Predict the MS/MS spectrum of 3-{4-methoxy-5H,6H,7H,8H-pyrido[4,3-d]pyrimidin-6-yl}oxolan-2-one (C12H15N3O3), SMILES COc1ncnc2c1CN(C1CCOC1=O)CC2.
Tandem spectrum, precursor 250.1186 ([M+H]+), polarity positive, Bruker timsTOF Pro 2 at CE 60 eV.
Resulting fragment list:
Large (> 30 %) | 68.0497 [C4H6N+],96.0443 [C5H6NO+],137.0720 [C7H9N2O+]
Medium (5–30 %) | 80.0493 [C5H6N+],94.0532 [C5H6N2+]
Small (≤ 5 %) | 67.0420 [C4H5N+],94.0486,106.0316
